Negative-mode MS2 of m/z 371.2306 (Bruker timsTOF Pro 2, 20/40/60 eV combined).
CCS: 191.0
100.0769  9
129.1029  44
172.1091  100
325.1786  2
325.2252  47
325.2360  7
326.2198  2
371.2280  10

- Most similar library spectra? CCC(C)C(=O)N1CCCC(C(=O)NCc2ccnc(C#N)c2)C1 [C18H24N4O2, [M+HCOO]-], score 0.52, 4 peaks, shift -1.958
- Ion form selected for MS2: [M+HCOO]-
- Formulas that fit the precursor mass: C13H31FN4O4 (-1.6 ppm), C16H30N4O3 (+1.9 ppm), C10H31N8O2P (+5.0 ppm), C14H27FN8 (-5.7 ppm); 12 CHNOPSFCl formulas within 10 ppm
- What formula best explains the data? C16H30N4O3
- Fragmentation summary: 325.2252 C16H29N4O3-; 172.1091 C7H14N3O2-; 129.1029 C6H13N2O-; 100.0769 C5H10NO-
- Which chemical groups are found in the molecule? amide, urea
- Best-matching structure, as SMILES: CC(C)NC(=O)CCNC(=O)NCCC(=O)N1CCCCCC1
